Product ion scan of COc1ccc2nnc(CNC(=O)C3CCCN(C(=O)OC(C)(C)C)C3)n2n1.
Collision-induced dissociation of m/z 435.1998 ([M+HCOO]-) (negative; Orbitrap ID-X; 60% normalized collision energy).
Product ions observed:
<x>44.9976 158.9909 174.0018 256.0790</x>
<int>999 120 108 23</int>
<ann>"CHO2-" "" "" ""</ann>
